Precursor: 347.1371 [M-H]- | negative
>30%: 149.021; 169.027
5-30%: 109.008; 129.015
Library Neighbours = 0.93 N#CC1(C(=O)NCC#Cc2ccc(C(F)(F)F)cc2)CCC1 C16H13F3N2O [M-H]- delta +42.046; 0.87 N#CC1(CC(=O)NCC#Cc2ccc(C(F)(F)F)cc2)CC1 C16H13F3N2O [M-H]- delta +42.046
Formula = C19H19F3N2O
Rdbe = 10
Smiles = N#CC1(CC(=O)NCC#Cc2ccc(C(F)(F)F)cc2)CCCCC1
Name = 2-(1-cyanocyclohexyl)-N-{3-[4-(trifluoromethyl)phenyl]prop-2-yn-1-yl}acetamide
Instrument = Bruker timsTOF Pro 2
Collision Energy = 60 eV
Ccs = 189.5
